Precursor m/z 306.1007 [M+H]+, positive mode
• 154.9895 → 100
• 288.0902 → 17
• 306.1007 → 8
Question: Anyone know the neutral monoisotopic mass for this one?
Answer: 305.0931
Question: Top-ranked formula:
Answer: C15H16ClN3O2
Question: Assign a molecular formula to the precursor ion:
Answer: C15H17ClN3O2+
Question: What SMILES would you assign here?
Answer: O=C(Nc1cc(C2CCCC2)[nH]n1)c1cc(O)ccc1Cl
Question: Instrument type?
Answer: Orbitrap ID-X
Question: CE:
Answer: NCE 30%
